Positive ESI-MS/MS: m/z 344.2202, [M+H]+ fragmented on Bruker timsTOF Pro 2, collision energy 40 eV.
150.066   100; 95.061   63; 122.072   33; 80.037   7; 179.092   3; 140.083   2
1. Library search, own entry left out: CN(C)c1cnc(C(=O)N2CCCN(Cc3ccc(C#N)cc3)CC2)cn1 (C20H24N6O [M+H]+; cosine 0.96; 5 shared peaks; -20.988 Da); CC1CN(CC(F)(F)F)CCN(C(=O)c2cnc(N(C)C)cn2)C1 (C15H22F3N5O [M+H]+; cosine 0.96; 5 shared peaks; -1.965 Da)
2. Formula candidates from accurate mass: C19H28F3NO (+1.8 ppm), C17H25N7O (+2.5 ppm), C19H34ClNS (+8.4 ppm); 23 CHNOPSFCl formulas within 10 ppm
3. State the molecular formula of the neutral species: C17H25N7O
4. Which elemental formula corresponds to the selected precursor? C17H26N7O+
5. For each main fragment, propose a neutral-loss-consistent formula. 150.066 C7H8N3O+; 122.072 C6H8N3+; 95.061 C5H7N2+; 80.037 C4H4N2+
6. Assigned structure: CC(C)n1cnnc1C1CCCN(C(=O)c2cnc(N(C)C)cn2)C1
